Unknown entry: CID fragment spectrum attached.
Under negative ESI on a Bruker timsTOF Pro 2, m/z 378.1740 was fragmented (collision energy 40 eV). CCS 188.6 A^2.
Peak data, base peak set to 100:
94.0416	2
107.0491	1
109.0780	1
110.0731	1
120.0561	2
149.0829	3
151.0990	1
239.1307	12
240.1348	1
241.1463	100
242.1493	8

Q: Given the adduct [M-H]-, what is the neutral mass? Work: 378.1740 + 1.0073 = 379.1813 Da.
Tolerance 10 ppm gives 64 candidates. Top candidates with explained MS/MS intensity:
C13H24ClF2N9 +0.4 ppm, 100%
C21H22FN5O +1.2 ppm, 100%
C18H23F2N5O2 -1.9 ppm, 100%
C13H29N7O2S2 -3.0 ppm, 100%
C16H25N7O2S +5.9 ppm, 100%
Candidates C21H22FN5O and C13H24ClF2N9 share identical fragment coverage; final call C21H22FN5O (+1.2 ppm, RDBE 13).
Working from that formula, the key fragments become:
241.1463 C14H17N4-, loss of C7H4FNO
239.1307 C14H15N4-, loss of C7H6FNO
The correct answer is N-(4-fluorophenyl)-2-phenyl-2-[4-(4H-1,2,4-triazol-3-yl)piperidin-1-yl]acetamide, C21H22FN5O, SMILES O=C(Nc1ccc(F)cc1)C(c1ccccc1)N1CCC(c2nnc[nH]2)CC1.
